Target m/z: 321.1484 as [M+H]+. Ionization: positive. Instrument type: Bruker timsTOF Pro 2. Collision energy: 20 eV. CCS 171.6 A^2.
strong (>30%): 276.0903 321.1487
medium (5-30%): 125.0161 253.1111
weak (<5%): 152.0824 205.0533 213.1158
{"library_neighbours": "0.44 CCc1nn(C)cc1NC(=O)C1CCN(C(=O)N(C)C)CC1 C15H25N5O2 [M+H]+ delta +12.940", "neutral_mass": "320.1404", "formula": "C16H21ClN4O", "fragments": "276.0903 C14H15ClN3O+; 253.1111 C13H18ClN2O+; 125.0161 C7H6Cl+", "smiles": "CN(C)CCN(Cc1ccc(Cl)cc1)C(=O)Cn1cccn1"}
